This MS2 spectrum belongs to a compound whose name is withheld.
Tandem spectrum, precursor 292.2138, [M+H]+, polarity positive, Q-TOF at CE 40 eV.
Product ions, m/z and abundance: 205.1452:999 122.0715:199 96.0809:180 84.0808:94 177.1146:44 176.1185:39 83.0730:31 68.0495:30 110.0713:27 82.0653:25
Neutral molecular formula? C15H25N5O. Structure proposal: CCNC(=O)CC1CCCCN1Cc1nc(C2CC2)n[nH]1.
